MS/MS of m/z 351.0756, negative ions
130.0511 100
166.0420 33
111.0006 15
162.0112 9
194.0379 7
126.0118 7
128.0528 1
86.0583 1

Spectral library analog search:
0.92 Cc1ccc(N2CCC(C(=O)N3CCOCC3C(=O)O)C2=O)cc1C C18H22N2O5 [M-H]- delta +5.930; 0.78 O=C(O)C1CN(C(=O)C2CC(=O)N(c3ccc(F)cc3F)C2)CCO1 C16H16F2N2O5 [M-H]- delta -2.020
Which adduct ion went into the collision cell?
[M-H]-
Mass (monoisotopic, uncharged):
352.0826
Which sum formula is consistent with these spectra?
C16H17ClN2O5
Annotate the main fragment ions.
194.0379 C10H9ClNO-; 166.0420 C9H9ClN-; 162.0112 C9H5ClN-; 130.0511 C5H8NO3-; 126.0118 C6H5ClN-; 111.0006 C6H4Cl-
Name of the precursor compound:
4-[1-(4-chlorophenyl)-2-oxopyrrolidine-3-carbonyl]morpholine-3-carboxylic acid
Structure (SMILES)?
O=C(O)C1COCCN1C(=O)C1CCN(c2ccc(Cl)cc2)C1=O
Instrument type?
Bruker timsTOF Pro 2
Which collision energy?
60 eV
CCS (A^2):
186.5
